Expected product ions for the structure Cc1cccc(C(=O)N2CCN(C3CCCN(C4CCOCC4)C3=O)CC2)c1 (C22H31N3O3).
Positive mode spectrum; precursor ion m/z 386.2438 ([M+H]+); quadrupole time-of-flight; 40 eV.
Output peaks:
strong (>30%): 119.0494 [C8H7O+] 154.1233 [C9H16NO+] 257.1654 [C16H21N2O+]
medium (5-30%): 84.0680 [C4H8N2+] 91.0544 [C7H7+] 110.0965 [C7H12N+] 156.1383 [C9H18NO+] 162.0919 [C10H12NO+] 188.1075 [C12H14NO+] 266.1863 [C14H24N3O2+] 386.2437 [C22H32N3O3+]
weak (<5%): 70.0652 [C4H8N+] 84.0812 [C5H10N+] 225.1610 [C12H21N2O2+] 259.1779 343.2025 [C20H27N2O3+]
CCS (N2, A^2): 205.0
